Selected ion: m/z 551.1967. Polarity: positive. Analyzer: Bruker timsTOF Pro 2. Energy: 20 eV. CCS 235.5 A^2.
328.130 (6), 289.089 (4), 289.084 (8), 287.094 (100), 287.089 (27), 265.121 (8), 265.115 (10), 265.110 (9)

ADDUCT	[2M+Na]+
FORMULA	C12H16N4OS
